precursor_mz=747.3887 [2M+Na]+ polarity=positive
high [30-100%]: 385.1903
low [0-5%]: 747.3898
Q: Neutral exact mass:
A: 362.1994
Q: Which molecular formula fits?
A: C23H26N2O2
Q: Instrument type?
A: Bruker timsTOF Pro 2
Q: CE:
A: stepped 20/40/60 eV
Q: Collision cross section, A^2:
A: 277.3
